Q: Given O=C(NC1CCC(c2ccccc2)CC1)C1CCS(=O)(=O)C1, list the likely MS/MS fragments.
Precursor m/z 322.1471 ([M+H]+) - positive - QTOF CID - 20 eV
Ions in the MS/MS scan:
strong (>30%): 159.117 [C12H15+] 164.039 [C5H10NO3S+] 322.148 [C17H24NO3S+]
medium (5-30%): 81.071 [C6H9+] 91.055 [C7H7+] 147.012 [C5H7O3S+]
weak (<5%): 117.071 [C9H9+] 176.145 [C12H18N+]
CCS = 182.9
